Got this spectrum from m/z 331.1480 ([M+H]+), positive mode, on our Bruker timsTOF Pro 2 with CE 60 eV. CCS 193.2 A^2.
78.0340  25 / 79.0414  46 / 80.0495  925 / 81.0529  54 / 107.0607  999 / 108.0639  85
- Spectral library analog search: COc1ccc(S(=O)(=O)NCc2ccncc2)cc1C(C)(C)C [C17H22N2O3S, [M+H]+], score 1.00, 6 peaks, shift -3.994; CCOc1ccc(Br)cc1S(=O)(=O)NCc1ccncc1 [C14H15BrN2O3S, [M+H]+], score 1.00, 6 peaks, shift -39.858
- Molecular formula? C18H22N2O2S
- Note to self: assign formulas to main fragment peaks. 107.0607 C6H7N2+; 80.0495 C5H6N+; 79.0414 C5H5N+
- Anyone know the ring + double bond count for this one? 9
- Can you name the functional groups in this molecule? sulfonamide; benzene ring; pyridine
- What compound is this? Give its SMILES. O=S(=O)(NCc1ccncc1)c1ccc(C2CCCCC2)cc1
